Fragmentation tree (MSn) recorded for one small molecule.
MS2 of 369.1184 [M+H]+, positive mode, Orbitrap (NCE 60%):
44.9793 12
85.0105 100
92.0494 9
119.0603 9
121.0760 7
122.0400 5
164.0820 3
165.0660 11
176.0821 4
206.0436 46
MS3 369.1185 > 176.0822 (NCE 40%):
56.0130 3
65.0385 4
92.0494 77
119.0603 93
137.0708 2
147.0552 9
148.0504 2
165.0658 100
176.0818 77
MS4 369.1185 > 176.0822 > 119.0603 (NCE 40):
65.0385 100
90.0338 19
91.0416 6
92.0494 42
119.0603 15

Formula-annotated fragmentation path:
C19H18FN4OS+ -(C10H8FNS)-> C9H10N3O+ -(C2H3NO)-> C7H7N2+
{"formula": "C19H17FN4OS", "smiles": "O=C(NCCc1csc(-c2ccc(F)cc2)n1)c1cc2c(nn1)CCC2"}
